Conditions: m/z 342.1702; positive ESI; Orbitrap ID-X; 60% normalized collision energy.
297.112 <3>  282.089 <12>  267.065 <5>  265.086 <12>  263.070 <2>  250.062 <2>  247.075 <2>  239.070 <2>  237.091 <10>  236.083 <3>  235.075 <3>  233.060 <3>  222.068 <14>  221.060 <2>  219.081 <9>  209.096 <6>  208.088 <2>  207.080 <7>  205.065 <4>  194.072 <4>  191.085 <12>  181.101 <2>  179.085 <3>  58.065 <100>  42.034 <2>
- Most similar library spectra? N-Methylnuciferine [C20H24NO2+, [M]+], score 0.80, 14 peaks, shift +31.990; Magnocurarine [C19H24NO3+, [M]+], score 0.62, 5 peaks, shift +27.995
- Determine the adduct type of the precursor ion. [M]+
- Formula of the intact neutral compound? C20H24NO4+
- Assign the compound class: Aporphines
- Molecule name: Magnoflorine
- Best-matching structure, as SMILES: COc1ccc2c(c1O)-c1c(O)c(OC)cc3c1C(C2)[N+](C)(C)CC3
- Name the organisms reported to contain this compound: Thalictrum minus, Phellodendron amurense and others
